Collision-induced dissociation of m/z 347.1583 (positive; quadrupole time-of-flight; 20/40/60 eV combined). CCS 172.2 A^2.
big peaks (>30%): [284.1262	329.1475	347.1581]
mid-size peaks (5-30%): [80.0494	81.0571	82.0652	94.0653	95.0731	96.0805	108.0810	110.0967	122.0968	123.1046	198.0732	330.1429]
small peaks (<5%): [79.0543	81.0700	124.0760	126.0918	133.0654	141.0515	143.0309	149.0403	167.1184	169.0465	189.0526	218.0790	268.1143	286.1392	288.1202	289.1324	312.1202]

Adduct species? [M+H]+. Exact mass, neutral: 346.1504. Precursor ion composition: C16H22F3N2O3+. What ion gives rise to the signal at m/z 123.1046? C8H13N+. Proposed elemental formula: C16H21F3N2O3. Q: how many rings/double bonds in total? 6. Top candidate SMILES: C1N(CCOc2ccccc2C(F)(F)F)CCCC1(O)CC(N)=O.
